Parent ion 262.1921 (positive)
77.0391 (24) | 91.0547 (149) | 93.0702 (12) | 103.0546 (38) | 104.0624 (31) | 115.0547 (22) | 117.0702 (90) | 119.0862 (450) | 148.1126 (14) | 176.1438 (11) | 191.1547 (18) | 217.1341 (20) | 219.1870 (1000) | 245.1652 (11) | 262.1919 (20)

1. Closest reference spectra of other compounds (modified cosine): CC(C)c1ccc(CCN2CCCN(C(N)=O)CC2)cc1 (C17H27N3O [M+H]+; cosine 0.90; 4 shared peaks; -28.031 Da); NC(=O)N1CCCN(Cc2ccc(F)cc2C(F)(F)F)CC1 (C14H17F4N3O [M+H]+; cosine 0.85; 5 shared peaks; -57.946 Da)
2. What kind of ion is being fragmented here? [M+H]+
3. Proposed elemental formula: C15H23N3O
4. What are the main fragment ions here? 219.1870 C14H23N2+, 119.0862 C9H11+, 117.0702 C9H9+, 104.0624 C8H8+, 103.0546 C8H7+, 91.0547 C7H7+
5. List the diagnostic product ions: 91.0547 = benzyl/tropylium, 77.0391 = phenyl
6. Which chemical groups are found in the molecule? tertiary amine; urea; benzene ring
7. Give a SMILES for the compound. C(CN1CCCN(C(N)=O)CC1)c1ccc(C)cc1
8. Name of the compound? 4-[2-(4-methylphenyl)ethyl]-1,4-diazepane-1-carboxamide
9. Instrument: Bruker timsTOF Pro 2
10. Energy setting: 20/40/60 eV combined
11. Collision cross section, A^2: 156.7
